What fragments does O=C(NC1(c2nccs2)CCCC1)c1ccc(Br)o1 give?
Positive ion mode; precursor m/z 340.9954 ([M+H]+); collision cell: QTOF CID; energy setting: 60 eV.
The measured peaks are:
# Small (0-5%)
65.040,91.055,116.934 [C3H2Br+],119.074
# Medium (5-30%)
67.055 [C5H7+],98.007 [C4H4NS+],118.065,123.014 [C6H5NS+],124.022 [C6H6NS+],136.023 [C7H6NS+],137.030 [C7H7NS+],150.037 [C8H8NS+],172.924 [C5H2BrO2+]
# Large (30-100%)
86.006 [C3H4NS+],152.053 [C8H10NS+]
CCS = 166.8
